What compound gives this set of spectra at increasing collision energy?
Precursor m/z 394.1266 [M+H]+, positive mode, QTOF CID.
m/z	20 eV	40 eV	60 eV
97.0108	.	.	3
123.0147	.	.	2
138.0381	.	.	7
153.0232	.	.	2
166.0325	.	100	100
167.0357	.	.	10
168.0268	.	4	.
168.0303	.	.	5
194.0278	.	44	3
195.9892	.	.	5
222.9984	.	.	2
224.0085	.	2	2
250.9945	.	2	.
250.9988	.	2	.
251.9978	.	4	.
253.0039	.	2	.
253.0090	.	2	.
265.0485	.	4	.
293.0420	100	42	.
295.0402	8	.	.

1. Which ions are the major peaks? 293.0420 C13H13N2O2S2+
2. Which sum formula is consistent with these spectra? C18H23N3O3S2
3. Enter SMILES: C=CCn1c(SCC(=O)N2CCOC(C)C2)nc2sc(C)c(C)c2c1=O
